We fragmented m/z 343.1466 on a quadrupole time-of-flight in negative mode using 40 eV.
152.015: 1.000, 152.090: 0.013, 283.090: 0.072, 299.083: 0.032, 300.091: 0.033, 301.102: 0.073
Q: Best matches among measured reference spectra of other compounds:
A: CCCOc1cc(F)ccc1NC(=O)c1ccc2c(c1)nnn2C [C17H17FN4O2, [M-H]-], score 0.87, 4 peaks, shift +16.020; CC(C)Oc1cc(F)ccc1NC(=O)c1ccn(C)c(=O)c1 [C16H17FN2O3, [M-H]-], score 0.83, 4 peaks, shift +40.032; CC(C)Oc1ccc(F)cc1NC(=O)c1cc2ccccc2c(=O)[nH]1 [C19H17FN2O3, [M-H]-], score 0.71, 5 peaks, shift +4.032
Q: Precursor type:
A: [M-H]-
Q: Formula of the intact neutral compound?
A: C19H21FN2O3
Q: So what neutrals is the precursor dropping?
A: C3H6 (propene) to 301.102
Q: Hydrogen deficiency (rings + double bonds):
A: 10
Q: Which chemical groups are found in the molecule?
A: amide; benzene ring; aryl fluoride
Q: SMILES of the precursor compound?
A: c1(F)ccc(OC(C)C)c(NC(=O)c2ccc(CNC(C)=O)cc2)c1
